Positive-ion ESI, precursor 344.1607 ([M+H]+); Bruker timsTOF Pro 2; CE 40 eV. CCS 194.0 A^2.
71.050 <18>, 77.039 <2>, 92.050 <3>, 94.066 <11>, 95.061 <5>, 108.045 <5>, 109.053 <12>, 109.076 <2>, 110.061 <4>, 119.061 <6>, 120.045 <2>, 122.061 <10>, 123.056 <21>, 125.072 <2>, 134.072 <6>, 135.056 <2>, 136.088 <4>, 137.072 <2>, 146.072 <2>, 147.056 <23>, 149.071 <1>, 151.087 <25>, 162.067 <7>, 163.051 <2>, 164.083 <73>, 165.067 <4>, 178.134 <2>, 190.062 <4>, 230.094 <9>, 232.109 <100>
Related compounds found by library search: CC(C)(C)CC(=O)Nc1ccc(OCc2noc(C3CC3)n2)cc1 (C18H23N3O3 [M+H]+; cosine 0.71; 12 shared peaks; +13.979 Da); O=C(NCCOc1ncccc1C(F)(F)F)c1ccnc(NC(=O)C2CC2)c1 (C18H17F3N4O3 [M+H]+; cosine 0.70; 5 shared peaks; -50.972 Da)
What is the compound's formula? C18H21N3O4
Fragmentation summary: 232.109 C12H14N3O2+; 164.083 C8H10N3O+; 147.056 C8H7N2O+
Equivalents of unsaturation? 10
Groups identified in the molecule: amide, benzene ring
Identify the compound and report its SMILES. O=C(CC1CCCO1)Nc1ccc(OCc2noc(C3CC3)n2)cc1
Name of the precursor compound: N-{4-[(5-cyclopropyl-1,2,4-oxadiazol-3-yl)methoxy]phenyl}-2-(oxolan-2-yl)acetamide
